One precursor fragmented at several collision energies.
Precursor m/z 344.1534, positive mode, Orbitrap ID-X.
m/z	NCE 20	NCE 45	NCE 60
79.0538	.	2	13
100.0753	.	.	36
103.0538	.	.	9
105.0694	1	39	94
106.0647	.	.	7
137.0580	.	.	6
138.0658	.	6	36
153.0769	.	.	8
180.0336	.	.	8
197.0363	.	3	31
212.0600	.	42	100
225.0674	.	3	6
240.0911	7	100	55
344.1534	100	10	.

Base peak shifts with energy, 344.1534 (C17H22N5OS+) first, then 212.0600 (C7H10N5OS+) at the top of the ramp.
- What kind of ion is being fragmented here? [M+H]+
- Formula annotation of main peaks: 240.0911 C9H14N5OS+; 212.0600 C7H10N5OS+; 105.0694 C8H9+; 79.0538 C6H7+
- Which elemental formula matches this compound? C17H21N5OS
- Structure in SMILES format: CCn1c(SCCc2ccccc2)nnc1-c1cn(C)nc1OC
